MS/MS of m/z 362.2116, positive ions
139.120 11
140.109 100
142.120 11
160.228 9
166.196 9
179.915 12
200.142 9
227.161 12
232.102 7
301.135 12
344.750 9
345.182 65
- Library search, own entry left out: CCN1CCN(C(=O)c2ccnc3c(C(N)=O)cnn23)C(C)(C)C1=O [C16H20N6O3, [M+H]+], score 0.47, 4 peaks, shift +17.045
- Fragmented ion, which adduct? [M+NH4]+
- What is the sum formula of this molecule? C16H28N2O4S
- Key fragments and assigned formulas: 345.182 C16H29N2O4S+; 301.135 C14H23NO4S+; 232.102 C10H18NO3S+; 140.109 C8H14NO+
- Neutral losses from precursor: H3N (ammonia from the adduct) to 345.182
- Annotated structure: N1(C(=O)CS(=O)(=O)C(C)(C)C)CCCCC1CN1CCCC1=O
- Instrument: Bruker timsTOF Pro 2
- Which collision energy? stepped 20/40/60 eV
- CCS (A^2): 265.4
